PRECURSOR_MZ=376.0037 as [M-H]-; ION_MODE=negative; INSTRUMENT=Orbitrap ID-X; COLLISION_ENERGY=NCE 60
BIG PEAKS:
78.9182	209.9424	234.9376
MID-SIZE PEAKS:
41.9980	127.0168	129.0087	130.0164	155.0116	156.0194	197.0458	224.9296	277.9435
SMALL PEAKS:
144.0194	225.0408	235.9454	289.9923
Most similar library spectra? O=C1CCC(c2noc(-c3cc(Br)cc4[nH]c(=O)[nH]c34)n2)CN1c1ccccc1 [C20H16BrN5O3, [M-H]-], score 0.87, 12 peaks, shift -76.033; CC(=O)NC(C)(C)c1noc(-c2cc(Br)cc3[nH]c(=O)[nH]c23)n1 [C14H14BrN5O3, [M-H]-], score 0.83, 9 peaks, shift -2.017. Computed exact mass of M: 377.0124. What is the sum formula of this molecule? C14H12BrN5O3. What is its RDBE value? 11. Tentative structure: O=C1CCC(c2noc(-c3cc(Br)cc4[nH]c(=O)[nH]c34)n2)CN1.
